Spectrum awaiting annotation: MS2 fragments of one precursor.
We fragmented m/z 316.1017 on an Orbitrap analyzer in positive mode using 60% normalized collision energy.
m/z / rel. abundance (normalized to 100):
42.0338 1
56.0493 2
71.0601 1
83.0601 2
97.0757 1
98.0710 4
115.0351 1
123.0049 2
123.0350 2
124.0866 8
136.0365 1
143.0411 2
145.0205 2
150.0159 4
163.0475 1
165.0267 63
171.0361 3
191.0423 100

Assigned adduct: [M+H]+. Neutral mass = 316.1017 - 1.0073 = 315.0944 Da.
formula_candidates=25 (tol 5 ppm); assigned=C12H12F3N5O2; error=+0.4 ppm; rdbe=8
Diagnostic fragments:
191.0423 C7H6F3N2O+, loss of C5H7N3O
165.0267 C5H4F3N2O+, loss of C7H9N3O
124.0866 C6H10N3+, loss of C6H3F3N2O2
98.0710 C4H8N3+, loss of C8H5F3N2O2
Fragment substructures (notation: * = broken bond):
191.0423 *C(C)n1nc(C(F)(F)F)ccc1=O
165.0267 *n1nc(C(F)(F)F)ccc1=O
98.0710 *Nc1cnn(C)c1
Spectrum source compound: CC(C(=O)Nc1cnn(C)c1)n1nc(C(F)(F)F)ccc1=O, C12H12F3N5O2.
